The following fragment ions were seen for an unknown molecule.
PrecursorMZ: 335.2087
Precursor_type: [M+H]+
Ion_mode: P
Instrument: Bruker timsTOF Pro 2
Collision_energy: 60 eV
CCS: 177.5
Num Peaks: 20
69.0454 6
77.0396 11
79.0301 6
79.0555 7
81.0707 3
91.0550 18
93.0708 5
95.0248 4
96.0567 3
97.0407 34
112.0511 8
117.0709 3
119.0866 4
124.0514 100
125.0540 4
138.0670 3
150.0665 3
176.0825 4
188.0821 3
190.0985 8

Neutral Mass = 334.2005
Precursor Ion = C17H27N4O3+
Fragments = 190.0985 C10H12N3O+, 124.0514 C5H6N3O+, 97.0407 C4H5N2O+, 91.0550 C7H7+, 79.0555 C6H7+, 79.0301 C4H3N2+, 77.0396 C6H5+, 69.0454 C3H5N2+
Formula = C17H26N4O3
Rdbe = 7
Groups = amide; aniline nitrogen; piperidine
Smiles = c1cnc(N2CCC(C3OCCC3C(N)=O)CC2)c(OC(C)C)n1
